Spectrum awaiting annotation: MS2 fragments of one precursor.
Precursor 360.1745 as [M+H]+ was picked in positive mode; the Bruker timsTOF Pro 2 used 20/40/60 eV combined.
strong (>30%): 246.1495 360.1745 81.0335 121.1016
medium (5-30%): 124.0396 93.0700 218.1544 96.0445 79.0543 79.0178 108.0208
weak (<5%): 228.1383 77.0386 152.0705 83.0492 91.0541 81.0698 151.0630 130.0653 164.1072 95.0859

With [M+H]+ as the ion type, we get M = 360.1745 - 1.0073 = 359.1672.
Mass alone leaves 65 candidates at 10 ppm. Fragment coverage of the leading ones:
C19H25N3O2S +1.3 ppm, 100%
C16H26FN3O3S -1.9 ppm, 99%
C16H23F2N3O4 +4.3 ppm, 99%
C21H26ClNO2 +5.6 ppm, 100%
C20H26NO3P +6.1 ppm, 100%
Coverage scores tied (C19H25N3O2S, C21H26ClNO2); formula set to C19H25N3O2S (+1.3 ppm, RDBE 9).
Here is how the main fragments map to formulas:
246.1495 C15H20NO2+, loss of C4H6N2S
218.1544 C14H20NO+, loss of C5H6N2OS
124.0396 C6H6NO2+, loss of C13H20N2S
121.1016 C9H13+, loss of C10H13N3O2S
96.0445 C5H6NO+, loss of C14H20N2OS
93.0700 C7H9+, loss of C12H17N3O2S
81.0335 C5H5O+, loss of C14H21N3OS
The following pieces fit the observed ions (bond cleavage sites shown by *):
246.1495 *Cc1ccc(C(=O)NC(C)C2CC3CCC2C3)o1
124.0396 *Cc1ccc(C(=O)N*)o1
121.1016 *C(C)C1CC2CCC1C2
93.0700 *C1CC2CCC1C2
Result: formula C19H25N3O2S, SMILES CC(NC(=O)c1ccc(CSc2nccn2C)o1)C1CC2CCC1C2
